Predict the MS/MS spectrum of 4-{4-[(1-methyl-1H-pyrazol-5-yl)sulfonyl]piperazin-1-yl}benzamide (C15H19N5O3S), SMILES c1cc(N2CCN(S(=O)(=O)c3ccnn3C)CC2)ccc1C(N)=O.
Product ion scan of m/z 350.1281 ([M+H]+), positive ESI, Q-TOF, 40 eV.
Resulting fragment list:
120.0825 (3), 160.1002 (13), 162.9690 (3), 163.0873 (100), 205.1210 (3), 333.1046 (8)
